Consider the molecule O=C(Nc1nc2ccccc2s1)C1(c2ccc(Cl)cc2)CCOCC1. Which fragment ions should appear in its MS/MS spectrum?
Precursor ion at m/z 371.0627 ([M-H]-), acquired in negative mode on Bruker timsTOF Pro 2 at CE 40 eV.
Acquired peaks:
ProductMz = 129.0706 149.0187 159.0819 193.0427 195.0589 371.0629
abundance = 0.11 0.05 0.74 0.05 1.00 0.38
annotation = [C10H9-] [C7H5N2S-] [C11H11O-] [C11H10ClO-] [C11H12ClO-] [C19H16ClN2O2S-]
Ion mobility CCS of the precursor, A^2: 190.6
